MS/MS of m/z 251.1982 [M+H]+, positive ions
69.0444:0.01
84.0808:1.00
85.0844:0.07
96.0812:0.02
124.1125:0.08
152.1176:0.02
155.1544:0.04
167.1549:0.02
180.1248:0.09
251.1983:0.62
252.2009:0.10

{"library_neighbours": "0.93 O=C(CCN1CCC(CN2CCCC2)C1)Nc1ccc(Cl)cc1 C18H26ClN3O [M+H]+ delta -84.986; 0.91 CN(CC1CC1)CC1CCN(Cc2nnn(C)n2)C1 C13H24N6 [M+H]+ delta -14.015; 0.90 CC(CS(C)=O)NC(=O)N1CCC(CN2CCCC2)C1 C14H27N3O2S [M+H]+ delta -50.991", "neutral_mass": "250.1906", "formula": "C12H22N6", "fragments": "180.1248 C8H14N5+, 124.1125 C8H14N+, 84.0808 C5H10N+", "smiles": "Cn1nnc(CN2CCC(CN3CCCC3)C2)n1", "name": "2-methyl-5-({3-[(pyrrolidin-1-yl)methyl]pyrrolidin-1-yl}methyl)-2H-1,2,3,4-tetrazole", "instrument": "Bruker timsTOF Pro 2", "collision_energy": "stepped 20/40/60 eV", "ccs": "152.7"}
